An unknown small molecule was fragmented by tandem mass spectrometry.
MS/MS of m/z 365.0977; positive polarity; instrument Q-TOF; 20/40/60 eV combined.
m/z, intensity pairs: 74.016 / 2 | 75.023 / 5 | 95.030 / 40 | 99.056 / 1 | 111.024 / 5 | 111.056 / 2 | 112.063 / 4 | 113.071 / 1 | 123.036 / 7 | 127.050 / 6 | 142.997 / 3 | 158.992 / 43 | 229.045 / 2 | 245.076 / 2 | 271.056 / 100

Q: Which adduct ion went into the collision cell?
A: [M+H]+
Q: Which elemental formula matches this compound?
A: C17H17FN2O4S
Q: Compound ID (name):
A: phenyl 4-(2-fluorobenzenesulfonyl)piperazine-1-carboxylate
Q: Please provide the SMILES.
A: O=C(Oc1ccccc1)N1CCN(S(=O)(=O)c2ccccc2F)CC1
